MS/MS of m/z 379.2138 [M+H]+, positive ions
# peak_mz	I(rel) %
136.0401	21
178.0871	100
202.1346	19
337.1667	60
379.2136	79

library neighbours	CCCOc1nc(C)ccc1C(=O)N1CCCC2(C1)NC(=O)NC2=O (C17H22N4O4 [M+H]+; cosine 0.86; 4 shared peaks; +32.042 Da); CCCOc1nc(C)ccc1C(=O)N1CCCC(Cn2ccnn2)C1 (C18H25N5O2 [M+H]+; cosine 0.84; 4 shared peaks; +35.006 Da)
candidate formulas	C22H26N4O2 (+2.5 ppm), C12H24F2N10O2 (+3.6 ppm), C18H32ClFN2O3 (-5.4 ppm), C15H23FN10O (+6.6 ppm), C18H22N10 (+9.6 ppm); 50 CHNOPSFCl formulas within 10 ppm
formula	C22H26N4O2
smiles	CCCOc1nc(C)ccc1C(=O)N1CCC(c2c[nH]c3ncccc23)CC1
instrument	Bruker timsTOF Pro 2
collision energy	20 eV
ccs	200.5
